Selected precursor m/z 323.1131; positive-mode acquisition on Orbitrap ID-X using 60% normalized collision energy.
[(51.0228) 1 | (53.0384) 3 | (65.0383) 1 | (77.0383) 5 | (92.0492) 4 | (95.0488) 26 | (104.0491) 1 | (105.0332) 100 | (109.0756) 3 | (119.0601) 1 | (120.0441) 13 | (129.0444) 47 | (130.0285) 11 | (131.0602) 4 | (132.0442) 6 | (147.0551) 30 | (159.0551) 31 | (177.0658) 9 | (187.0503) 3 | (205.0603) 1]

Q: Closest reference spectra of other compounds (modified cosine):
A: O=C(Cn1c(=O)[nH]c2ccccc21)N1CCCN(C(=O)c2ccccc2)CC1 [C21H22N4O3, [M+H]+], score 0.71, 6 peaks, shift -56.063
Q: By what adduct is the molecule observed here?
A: [M+H]+
Q: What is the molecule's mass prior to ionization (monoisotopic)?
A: 322.1066
Q: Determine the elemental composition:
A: C17H14N4O3
Q: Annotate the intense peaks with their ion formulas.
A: 159.0551 C9H7N2O+, 147.0551 C8H7N2O+, 129.0444 C8H5N2+, 120.0441 C7H6NO+, 105.0332 C7H5O+
Q: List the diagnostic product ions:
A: 105.0332 = benzoyl; 77.0383 = phenyl
Q: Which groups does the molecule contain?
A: amide, benzene ring, pyrimidine
Q: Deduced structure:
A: O=C(Cn1cnc2ccccc2c1=O)NNC(=O)c1ccccc1
